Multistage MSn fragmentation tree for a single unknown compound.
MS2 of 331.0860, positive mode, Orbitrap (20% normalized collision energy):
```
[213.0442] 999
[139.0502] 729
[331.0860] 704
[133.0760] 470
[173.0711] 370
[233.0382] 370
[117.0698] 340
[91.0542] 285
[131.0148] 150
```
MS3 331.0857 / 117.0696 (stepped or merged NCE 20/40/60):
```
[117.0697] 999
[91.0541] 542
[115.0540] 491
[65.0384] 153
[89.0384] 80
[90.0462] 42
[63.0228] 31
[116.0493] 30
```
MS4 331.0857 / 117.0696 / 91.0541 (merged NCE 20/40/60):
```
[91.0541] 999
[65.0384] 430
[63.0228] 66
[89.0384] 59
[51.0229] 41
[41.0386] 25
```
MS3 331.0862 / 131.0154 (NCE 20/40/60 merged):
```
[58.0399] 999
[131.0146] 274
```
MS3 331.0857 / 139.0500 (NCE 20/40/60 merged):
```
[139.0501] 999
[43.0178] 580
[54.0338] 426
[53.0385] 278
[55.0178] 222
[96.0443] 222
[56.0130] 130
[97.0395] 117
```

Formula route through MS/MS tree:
C15H15N4O3S+, minus C9H8N2OS gives C6H7N2O2+
{"adduct": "[M+H]+", "formula": "C15H14N4O3S", "smiles": "Cc1cc(NC(=O)CSc2nnc(Cc3ccccc3)o2)no1"}
